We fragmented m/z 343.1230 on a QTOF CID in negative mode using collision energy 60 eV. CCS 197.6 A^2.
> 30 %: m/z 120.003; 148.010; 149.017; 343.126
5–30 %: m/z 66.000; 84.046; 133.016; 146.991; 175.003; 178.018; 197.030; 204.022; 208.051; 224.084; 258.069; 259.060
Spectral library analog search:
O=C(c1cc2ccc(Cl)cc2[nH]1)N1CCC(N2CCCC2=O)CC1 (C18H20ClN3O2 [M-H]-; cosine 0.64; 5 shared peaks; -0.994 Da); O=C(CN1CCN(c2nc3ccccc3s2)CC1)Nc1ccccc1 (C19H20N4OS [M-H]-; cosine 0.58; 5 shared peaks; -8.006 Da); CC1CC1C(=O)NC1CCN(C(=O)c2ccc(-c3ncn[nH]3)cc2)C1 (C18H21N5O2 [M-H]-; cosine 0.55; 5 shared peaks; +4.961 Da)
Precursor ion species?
[M-H]-
What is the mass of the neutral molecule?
344.1307
Deduce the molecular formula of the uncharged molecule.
C17H20N4O2S
Please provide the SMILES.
O=C(c1c[nH]nc1-c1ccsc1)N1CCC(N2CCCC2=O)CC1
